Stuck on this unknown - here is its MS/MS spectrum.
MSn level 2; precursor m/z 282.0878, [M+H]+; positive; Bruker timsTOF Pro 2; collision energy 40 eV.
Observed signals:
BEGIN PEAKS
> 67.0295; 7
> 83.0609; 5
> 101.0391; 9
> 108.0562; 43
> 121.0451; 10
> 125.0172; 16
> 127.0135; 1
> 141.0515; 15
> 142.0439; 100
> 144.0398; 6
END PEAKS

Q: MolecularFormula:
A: C13H13F2N3S
Q: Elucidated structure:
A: Cc1cc(N)nc(SC(C)c2c(F)cccc2F)n1
